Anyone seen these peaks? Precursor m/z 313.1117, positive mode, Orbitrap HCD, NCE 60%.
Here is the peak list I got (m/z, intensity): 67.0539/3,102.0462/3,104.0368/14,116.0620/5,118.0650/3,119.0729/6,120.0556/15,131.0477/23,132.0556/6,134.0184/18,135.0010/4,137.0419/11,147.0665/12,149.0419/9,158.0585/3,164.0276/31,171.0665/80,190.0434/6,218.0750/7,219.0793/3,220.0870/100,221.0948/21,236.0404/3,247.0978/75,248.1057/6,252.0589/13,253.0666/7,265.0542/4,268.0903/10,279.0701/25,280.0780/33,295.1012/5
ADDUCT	[M+H]+
FORMULA	C16H16N4OS
SMILES	S(C)c1ccc(C(O)CNc2ncnc3ncccc23)cc1
